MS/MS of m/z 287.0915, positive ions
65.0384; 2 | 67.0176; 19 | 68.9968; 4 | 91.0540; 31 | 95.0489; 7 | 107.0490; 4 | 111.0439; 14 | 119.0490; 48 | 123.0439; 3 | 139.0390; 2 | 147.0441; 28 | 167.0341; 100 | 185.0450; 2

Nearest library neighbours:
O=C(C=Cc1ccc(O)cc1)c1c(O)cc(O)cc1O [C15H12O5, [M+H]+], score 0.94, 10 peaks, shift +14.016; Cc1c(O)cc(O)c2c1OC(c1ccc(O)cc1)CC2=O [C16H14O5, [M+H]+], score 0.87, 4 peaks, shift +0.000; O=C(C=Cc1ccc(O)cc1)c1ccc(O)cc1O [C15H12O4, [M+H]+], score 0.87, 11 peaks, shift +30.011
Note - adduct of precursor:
[M+H]+
Candidate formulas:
C16H14O5 (+0.3 ppm), C10H15N4O4P (+4.0 ppm), C17H10N4O (-4.3 ppm); 21 CHNOPSFCl formulas within 5 ppm
Provide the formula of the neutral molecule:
C16H14O5
Determine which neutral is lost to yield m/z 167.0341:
C8H8O
Which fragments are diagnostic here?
91.0540 = benzyl/tropylium
Based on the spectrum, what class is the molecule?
Flavonoids / O-methylated flavonoids
NP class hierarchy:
Shikimates and Phenylpropanoids; Flavonoids; Flavanones
Which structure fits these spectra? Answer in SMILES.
COc1cc(O)c2c(c1)OC(c1ccc(O)cc1)CC2=O
Compound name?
Sakuranetin
What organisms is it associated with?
Piper crassinervium, Populus tremuloides and others
Which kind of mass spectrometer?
Orbitrap ID-X
Collision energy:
60% (normalized)
